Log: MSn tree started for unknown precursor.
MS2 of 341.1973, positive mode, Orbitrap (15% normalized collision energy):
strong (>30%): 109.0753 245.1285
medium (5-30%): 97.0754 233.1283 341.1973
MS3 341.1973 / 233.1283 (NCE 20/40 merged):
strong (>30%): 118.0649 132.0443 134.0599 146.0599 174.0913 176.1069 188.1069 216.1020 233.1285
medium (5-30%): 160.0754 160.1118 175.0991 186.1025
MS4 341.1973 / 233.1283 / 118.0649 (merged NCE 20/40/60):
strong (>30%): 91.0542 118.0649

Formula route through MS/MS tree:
C19H25N4O2+, minus C6H8N2 gives C13H17N2O2+, minus C5H9NO2 gives C8H8N+
Adduct	[M+H]+
Formula	C19H24N4O2
Smiles	Cc1n[nH]c(C)c1CNC(=O)COc1cccc2c1ccn2C(C)C
